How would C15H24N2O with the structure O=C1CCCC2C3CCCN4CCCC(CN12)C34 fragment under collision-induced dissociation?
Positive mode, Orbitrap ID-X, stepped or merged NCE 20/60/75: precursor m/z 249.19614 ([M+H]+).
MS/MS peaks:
intense, 30-100%:
249.19613 [C15H25N2O+]
moderate, 5-30%:
148.11194 [C10H14N+]	150.12766 [C10H16N+]
faint, 0-5%:
55.01772 [C3H3O+]	70.06493 [C4H8N+]	84.08055 [C5H10N+]	96.08053 [C6H10N+]	98.05982 [C5H8NO+]	98.09625 [C6H12N+]	110.09621 [C7H12N+]	112.07550 [C6H10NO+]	120.08058 [C8H10N+]	122.09630 [C8H12N+]	136.11196 [C9H14N+]	176.10705 [C11H14NO+]	247.18072
